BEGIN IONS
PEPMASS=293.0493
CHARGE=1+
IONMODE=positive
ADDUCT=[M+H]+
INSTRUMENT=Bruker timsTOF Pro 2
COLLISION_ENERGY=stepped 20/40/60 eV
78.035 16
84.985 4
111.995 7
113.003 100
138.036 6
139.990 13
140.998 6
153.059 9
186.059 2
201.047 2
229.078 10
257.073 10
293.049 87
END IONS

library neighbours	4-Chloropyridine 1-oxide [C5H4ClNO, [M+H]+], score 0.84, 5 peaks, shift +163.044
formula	C14H10ClFN2O2
fragments	257.073 C14H10FN2O2+; 229.078 C13H10FN2O+; 139.990 C6H3ClNO+
smiles	O=C(c1ccncc1Cl)N1CCOc2ccc(F)cc21
